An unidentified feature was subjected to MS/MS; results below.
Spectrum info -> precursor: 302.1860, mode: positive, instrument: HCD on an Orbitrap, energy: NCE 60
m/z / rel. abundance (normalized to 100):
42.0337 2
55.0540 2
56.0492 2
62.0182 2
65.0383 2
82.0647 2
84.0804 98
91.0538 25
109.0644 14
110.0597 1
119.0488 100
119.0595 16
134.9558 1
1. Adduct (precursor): [M+H]+
2. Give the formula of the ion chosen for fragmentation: C17H24N3O2+
3. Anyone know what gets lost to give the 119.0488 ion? C9H17N3O
4. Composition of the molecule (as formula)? C17H23N3O2
5. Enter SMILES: Cc1ccc(C(=O)N2CCN(C(=O)CN3CCCC3)C2)cc1
